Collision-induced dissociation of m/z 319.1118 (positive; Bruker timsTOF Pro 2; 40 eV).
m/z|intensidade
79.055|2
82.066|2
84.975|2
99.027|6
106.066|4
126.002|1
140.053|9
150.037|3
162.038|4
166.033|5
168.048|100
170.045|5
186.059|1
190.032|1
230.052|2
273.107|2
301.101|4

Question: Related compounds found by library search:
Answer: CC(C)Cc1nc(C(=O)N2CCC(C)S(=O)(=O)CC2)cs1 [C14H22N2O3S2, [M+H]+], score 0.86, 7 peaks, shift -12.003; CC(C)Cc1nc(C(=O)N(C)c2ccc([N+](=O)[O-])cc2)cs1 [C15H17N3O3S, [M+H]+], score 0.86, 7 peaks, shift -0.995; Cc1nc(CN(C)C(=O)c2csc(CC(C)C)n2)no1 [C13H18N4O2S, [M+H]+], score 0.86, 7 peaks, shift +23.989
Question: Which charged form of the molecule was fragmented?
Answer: [M+H]+
Question: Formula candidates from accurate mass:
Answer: C16H18N2O3S (+2.2 ppm), C15H23ClO3S (-3.5 ppm), C17H19O4P (+7.6 ppm); 66 CHNOPSFCl formulas within 10 ppm
Question: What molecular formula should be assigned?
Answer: C16H18N2O3S
Question: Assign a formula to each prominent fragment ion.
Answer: 168.048 C8H10NOS+, 166.033 C8H8NOS+, 140.053 C7H10NS+
Question: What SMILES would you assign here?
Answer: CC(C)Cc1nc(C(=O)Nc2cccc(CC(=O)O)c2)cs1
